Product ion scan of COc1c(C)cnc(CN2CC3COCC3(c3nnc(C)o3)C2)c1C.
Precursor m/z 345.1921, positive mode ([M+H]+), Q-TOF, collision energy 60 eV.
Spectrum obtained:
strong (>30%): 77.039 [C6H5+] 91.055 [C7H7+] 93.071 120.082 [C8H10N+]
medium (5-30%): 79.055 [C6H7+] 94.042 135.069 138.092 [C8H12NO+] 150.092 [C9H12NO+] 165.067 [C8H9N2O2+]
weak (<5%): 103.055 [C8H7+] 106.066 [C7H8N+] 108.045 [C6H6NO+] 118.066 [C8H8N+] 123.069 136.076 [C8H10NO+]
